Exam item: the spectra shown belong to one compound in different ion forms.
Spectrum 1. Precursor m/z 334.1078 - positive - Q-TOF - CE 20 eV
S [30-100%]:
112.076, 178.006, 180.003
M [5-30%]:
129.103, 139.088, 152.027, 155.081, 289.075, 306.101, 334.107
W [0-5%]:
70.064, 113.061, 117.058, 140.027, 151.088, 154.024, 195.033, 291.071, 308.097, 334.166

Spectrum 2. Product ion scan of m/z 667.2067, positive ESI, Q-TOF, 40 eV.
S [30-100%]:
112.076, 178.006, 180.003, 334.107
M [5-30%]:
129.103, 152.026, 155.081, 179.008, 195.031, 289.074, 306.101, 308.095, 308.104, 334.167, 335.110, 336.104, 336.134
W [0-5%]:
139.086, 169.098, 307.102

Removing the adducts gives 333.1005 from 334.1078 as [M+H]+; 333.0997 from 667.2067 as [2M+H]+.
Best-fit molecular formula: C15H16ClN5O2. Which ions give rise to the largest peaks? from the [2M+H]+ precursor, 334.107 C15H17ClN5O2+; 155.081 C7H11N2O2+; 139.086 C7H11N2O+; 129.103 C6H13N2O+; 112.076 C6H10NO+. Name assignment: 1-(2-chlorophenyl)-N-(2-methyl-6-oxopiperidin-3-yl)-1H-1,2,3-triazole-4-carboxamide. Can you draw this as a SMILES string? CC1NC(=O)CCC1NC(=O)c1cn(-c2ccccc2Cl)nn1.
